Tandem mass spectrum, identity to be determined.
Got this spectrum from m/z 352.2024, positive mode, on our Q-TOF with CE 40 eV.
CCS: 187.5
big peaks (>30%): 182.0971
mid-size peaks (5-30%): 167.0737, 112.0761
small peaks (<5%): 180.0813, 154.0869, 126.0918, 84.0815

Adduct [M+H]+ -> M = 352.2024 - 1.0073 = 351.1951 Da
10 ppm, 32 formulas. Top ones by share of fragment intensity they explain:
C12H27FN7O2P +1.0 ppm, 99%
C21H25N3O2 +1.3 ppm, 99%
C14H22FN9O +5.7 ppm, 95%
Coverage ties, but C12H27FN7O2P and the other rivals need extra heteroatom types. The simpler C21H25N3O2 is right (+1.3 ppm; RDBE 11).
Going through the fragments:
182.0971 C13H12N+, loss of C8H14N2O2
167.0737 C12H9N+, loss of C9H17N2O2
154.0869 C8H12NO2+, loss of C13H14N2
112.0761 C6H10NO+, loss of C15H16N2O
Which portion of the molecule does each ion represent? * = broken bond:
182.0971 *C(C)c1ccc(-c2cccnc2)cc1
167.0737 *C(*)c1ccc(-c2cccnc2)cc1
154.0869 *C(=O)C1CCCN(C(C)=O)C1
Result: 1-acetyl-N-{1-[4-(pyridin-3-yl)phenyl]ethyl}piperidine-3-carboxamide | C21H25N3O2 | CC(=O)N1CCCC(C(=O)NC(C)c2ccc(-c3cccnc3)cc2)C1
